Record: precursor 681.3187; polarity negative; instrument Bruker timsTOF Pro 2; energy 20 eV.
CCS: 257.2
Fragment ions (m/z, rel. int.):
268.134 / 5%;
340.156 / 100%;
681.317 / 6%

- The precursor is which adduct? [2M-H]-
- What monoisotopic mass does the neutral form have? 341.1627
- Which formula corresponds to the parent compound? C20H23NO4
- What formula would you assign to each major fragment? 340.156 C20H22NO4-, 268.134 C17H18NO2-
- Functional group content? carboxylic acid; amide; benzene ring
- Inferred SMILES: c1c(NC(=O)C(C)c2ccc(C)cc2)ccc(C)c1OC(C)C(=O)O
